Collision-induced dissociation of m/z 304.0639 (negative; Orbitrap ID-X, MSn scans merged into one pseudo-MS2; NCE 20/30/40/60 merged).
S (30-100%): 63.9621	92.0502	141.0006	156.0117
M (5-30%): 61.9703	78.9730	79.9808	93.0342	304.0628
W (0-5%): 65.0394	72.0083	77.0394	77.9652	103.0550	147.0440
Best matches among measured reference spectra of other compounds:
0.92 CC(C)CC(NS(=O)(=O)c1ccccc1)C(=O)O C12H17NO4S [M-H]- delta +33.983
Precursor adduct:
[M-H]-
Monoisotopic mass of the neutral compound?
305.0722
Suggest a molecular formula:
C15H15NO4S
Note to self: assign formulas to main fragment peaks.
156.0117 C6H6NO2S-, 141.0006 C6H5O2S-, 78.9730 HNO2S-, 63.9621 O2S-, 61.9703 NOS-
Molecular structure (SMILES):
O=C(O)C(Cc1ccccc1)NS(=O)(=O)c1ccccc1
